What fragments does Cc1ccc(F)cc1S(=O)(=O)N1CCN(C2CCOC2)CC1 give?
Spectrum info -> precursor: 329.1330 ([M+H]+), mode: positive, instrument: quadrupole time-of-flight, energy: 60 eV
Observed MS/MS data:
114.0919:999[C6H12NO+] 112.0764:651[C6H10NO+] 111.0924:534[C6H11N2+] 97.0765:213[C5H9N2+] 84.0810:179[C5H10N+] 99.0920:166[C5H11N2+] 71.0731:137[C4H9N+] 125.1076:115[C7H13N2+] 83.0605:111[C4H7N2+] 85.0763:86[C4H9N2+] 100.0760:63[C5H10NO+] 82.0652:59[C5H8N+] 86.0605:49[C4H8NO+]
CCS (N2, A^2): 172.0
